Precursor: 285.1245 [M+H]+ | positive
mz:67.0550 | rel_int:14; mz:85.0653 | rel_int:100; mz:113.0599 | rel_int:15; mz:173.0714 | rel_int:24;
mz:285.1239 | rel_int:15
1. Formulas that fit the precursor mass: C9H22ClN4O2P (+1.2 ppm), C16H16N2O3 (+4.0 ppm), C11H22FO5P (-5.9 ppm), C13H20ClF3O (+6.1 ppm), C11H14F2N6O (-8.8 ppm); 31 CHNOPSFCl formulas within 10 ppm
2. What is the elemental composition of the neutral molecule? C16H16N2O3
3. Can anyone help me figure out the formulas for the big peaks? 173.0714 C10H9N2O+, 85.0653 C5H9O+, 67.0550 C5H7+
4. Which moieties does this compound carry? benzene ring, alkyne
5. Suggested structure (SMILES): C#CCOc1cccc(-c2noc(C3CCOCC3)n2)c1
6. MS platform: Bruker timsTOF Pro 2
7. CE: 20 eV
